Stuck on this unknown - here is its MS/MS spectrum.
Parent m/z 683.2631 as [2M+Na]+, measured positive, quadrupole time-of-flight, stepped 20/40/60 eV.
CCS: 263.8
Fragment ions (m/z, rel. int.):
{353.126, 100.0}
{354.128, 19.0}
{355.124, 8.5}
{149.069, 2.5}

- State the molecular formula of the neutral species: C13H22N4O4S
- Library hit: 1-[(1-ethyl-1H-pyrazol-4-yl)sulfonyl]-2-(methoxymethyl)-N-methylpyrrolidine-2-carboxamide
- Report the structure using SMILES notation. C(=O)(NC)C1(COC)CCCN1S(=O)(=O)c1cnn(CC)c1
